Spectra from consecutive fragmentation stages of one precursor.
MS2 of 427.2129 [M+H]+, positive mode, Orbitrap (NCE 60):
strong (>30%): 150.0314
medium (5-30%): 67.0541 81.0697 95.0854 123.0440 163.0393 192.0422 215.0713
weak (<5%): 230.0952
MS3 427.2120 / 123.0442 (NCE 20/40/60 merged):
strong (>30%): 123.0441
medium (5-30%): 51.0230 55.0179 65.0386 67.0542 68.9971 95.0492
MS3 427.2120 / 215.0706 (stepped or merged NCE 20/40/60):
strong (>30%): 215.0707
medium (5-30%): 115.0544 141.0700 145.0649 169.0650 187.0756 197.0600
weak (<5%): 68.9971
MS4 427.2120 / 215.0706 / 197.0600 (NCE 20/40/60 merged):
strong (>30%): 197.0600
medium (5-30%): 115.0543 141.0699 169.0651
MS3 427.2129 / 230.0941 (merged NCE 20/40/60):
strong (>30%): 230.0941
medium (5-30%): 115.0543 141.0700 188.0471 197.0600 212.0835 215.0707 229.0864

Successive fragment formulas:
C25H31O6+, minus C18H24O4 gives C7H7O2+
C25H31O6+, minus C12H20O3 gives C13H11O3+, minus H2O gives C13H9O2+
C25H31O6+, minus C11H17O3 gives C14H14O3+
FORMULA	C25H30O6
SMILES	CCCCCc1cc2cc(O)cc(Oc3c(O)cc(O)cc3CCCCC)c2c(=O)o1
NAME	8-(2,4-dihydroxy-6-pentylphenoxy)-6-hydroxy-3-pentyl-1H-isochromen-1-one
